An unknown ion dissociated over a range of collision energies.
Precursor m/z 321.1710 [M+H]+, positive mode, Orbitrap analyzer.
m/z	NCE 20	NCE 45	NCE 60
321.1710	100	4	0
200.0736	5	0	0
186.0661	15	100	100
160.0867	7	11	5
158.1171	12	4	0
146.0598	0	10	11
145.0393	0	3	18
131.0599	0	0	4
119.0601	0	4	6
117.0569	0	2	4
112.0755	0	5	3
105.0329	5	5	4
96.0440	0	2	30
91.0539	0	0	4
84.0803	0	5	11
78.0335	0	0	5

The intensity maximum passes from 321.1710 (C19H21N4O+) at low energy to 186.0661 (C10H8N3O+) at high energy.
1. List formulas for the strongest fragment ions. 186.0661 C10H8N3O+; 160.0867 C9H10N3+; 146.0598 C9H8NO+
2. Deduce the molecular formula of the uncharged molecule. C19H20N4O
3. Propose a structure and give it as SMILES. c1cccc(-n2ncc(C(=O)Nc3c(C)cc(C)cc3C)c2C)n1
